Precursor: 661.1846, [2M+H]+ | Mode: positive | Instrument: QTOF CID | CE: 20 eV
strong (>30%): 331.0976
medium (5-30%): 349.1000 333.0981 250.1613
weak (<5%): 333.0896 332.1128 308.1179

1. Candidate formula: C16H15ClN4O2
